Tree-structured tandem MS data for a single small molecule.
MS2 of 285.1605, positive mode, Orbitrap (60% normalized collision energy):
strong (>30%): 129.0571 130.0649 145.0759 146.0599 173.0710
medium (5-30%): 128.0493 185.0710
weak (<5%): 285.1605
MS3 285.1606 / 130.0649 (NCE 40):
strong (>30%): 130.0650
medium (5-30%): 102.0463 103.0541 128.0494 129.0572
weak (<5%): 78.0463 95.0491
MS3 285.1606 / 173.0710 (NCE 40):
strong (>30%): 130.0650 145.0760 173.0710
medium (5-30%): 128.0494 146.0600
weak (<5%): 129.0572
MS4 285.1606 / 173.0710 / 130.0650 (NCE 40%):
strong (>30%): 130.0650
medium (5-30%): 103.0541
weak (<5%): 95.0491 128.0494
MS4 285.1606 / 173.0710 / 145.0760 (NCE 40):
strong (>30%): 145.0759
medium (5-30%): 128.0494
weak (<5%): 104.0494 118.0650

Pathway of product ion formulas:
C17H21N2O2+, minus C8H13NO2 gives C9H8N+
C17H21N2O2+, minus C7H12O gives C10H9N2O+, minus CHNO gives C9H8N+
C17H21N2O2+, minus C7H12O gives C10H9N2O+, minus CO gives C9H9N2+
Adduct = [M+H]+
Formula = C17H20N2O2
Smiles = O=C(NCC1(CO)CCCC1)c1ccnc2ccccc12
